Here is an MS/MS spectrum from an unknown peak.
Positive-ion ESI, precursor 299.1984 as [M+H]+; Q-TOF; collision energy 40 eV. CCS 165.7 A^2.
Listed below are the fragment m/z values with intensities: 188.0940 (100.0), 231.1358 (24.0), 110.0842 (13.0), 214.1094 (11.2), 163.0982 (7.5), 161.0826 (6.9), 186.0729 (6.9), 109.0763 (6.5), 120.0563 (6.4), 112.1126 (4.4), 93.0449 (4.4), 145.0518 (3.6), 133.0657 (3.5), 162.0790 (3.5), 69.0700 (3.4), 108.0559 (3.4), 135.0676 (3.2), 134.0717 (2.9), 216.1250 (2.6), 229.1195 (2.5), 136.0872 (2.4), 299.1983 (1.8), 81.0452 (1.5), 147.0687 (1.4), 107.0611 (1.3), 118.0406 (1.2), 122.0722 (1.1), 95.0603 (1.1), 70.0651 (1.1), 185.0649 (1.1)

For [M+H]+ the neutral molecule weighs 299.1984 - 1.0073 = 298.1911.
Formula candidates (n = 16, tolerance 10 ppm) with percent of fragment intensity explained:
C16H22N6 +1.8 ppm, 93%
C13H23FN6O -2.1 ppm, 31%
C8H26N8O2S +4.0 ppm, 64%
C15H26N2O4 +6.3 ppm, 29%
Given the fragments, C16H22N6 is the most plausible formula (+1.8 ppm; RDBE 9).
Proposed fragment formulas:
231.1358 C11H15N6+, loss of C5H8
214.1094 C11H12N5+, loss of C5H11N
188.0940 C9H10N5+, loss of C7H13N
163.0982 C8H11N4+, loss of C8H12N2
110.0842 C6H10N2+, loss of C10H13N4
Cleaved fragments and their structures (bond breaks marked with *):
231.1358 *N1CCN(c2cncc(-n3cccn3)n2)CC1
214.1094 *CCN(CC*)c1cncc(-n2cccn2)n1
163.0982 *c1cncc(N2CCN(*)CC2)n1
Result: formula C16H22N6, SMILES c1cnn(-c2cncc(N3CCN(C4CCCC4)CC3)n2)c1
